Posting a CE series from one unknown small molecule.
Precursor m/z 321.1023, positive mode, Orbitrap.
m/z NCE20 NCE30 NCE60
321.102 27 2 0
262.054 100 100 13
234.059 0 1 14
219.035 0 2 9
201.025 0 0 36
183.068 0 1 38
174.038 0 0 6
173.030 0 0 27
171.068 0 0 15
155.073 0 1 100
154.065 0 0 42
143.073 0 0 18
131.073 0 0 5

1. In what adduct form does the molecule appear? [M+H]+
2. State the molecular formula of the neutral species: C14H16N4O3S
3. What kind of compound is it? Pyrroles / Substituted pyrroles
4. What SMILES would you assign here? Cc1cc(-n2cccc2)c(S(C)(=O)=O)cc1C(=O)N=C(N)N
5. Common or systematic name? Eniporide
